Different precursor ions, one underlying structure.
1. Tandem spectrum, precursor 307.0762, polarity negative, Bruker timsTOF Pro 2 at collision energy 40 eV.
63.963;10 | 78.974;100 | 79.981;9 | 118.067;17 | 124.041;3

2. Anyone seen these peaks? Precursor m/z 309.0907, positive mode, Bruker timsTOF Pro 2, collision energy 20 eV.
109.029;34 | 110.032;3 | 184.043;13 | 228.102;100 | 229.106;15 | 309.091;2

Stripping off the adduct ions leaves 308.0835 from 307.0762 as [M-H]-; 308.0834 from 309.0907 as [M+H]+.
formula	C14H16N2O4S
fragments	from the [M+H]+ precursor, 228.102 C14H14NO2+; 184.043 C8H10NO2S+; 109.029 C6H5O2+
smiles	Cc1occc1C(=O)NCc1ccc(CS(N)(=O)=O)cc1
